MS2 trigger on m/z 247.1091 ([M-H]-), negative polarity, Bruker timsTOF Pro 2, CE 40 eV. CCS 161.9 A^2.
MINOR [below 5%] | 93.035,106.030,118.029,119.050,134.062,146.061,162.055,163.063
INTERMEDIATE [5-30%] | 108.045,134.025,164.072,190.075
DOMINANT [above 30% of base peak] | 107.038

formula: C13H16N2O3
smiles: CCC(=O)Nc1ccc(O)c(C(=O)NC2CC2)c1
